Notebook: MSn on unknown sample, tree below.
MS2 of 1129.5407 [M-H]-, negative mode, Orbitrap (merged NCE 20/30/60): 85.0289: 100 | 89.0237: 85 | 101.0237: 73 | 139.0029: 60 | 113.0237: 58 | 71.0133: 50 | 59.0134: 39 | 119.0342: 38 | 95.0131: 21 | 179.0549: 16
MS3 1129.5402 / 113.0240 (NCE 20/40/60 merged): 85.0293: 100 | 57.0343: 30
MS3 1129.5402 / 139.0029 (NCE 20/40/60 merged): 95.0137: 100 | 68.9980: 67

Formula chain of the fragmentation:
C55H85O24-, minus C50H80O21 gives C5H5O3-
State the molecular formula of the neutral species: C55H86O24
Structure, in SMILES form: CC=C(C)C(=O)OC1C(OC(C)=O)C2(CO)C(O)CC3(C)C(=CCC4C5(C)CCC(OC6OC(C(=O)O)C(OC7OC(CO)C(O)C(O)C7O)C(O)C6OC6OC(CO)C(O)C(O)C6O)C(C)(CO)C5CCC43C)C2CC1(C)C
Exam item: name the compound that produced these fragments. beta-Escin
